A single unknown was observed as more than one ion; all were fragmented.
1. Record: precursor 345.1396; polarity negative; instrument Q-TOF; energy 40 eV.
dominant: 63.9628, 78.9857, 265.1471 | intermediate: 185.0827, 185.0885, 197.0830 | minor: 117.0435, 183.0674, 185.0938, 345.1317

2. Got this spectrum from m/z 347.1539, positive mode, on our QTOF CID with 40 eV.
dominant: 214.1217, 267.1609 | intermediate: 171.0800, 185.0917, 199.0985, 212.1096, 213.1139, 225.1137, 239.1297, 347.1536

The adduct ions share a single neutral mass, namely 346.1469 from 345.1396 as [M-H]-; 346.1466 from 347.1539 as [M+H]+.
Which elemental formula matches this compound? C17H22N4O2S
Q: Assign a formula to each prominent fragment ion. from the [M+H]+ precursor, 267.1609 C16H19N4+, 239.1297 C14H15N4+, 225.1137 C13H13N4+, 213.1139 C12H13N4+, 199.0985 C11H11N4+
Propose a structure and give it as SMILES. CS(=O)(=O)C1CCCN(c2cc(Nc3ccccc3)ncn2)CC1
